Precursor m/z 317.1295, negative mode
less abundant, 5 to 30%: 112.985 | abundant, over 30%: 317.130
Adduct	[M-H]-
Neutral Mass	318.1368
Candidate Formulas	C20H18N2O2 (-0.2 ppm), C10H16F2N8O2 (+1.1 ppm), C14H24Cl2N4 (-3.2 ppm); 22 CHNOPSFCl formulas within 5 ppm
Formula	C20H18N2O2
Instrument	Orbitrap ID-X
Collision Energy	20% (normalized)
